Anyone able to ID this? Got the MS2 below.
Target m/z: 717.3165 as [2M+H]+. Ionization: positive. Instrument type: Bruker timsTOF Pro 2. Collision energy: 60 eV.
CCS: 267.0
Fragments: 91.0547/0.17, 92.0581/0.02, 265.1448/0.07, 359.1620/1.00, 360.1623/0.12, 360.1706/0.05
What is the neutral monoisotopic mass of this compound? 358.1542. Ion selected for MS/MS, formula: C40H37N12O2+. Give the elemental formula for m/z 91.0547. C7H7+. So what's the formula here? C20H18N6O. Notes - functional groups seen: amide; benzene ring; pyrazole. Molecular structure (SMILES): c1(-c2cccc(NC(=O)c3cnn(Cc4ccccc4)c3)c2)nncn1C.
